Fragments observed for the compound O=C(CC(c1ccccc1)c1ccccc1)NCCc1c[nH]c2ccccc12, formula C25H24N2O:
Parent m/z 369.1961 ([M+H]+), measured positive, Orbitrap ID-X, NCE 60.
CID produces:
# > 30 %
144.081, 167.085
# 5–30 %
117.070
# ≤ 5 %
165.070, 143.073, 152.062
